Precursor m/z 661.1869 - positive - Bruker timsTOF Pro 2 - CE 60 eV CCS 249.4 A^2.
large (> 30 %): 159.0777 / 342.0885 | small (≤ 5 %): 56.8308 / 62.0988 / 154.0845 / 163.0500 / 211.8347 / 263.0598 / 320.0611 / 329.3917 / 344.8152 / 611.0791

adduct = [2M+Na]+
formula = C15H17N3O3S
smiles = C1COc2ccc(S(=O)(=O)Nc3cccc(N(C)C)n3)cc21
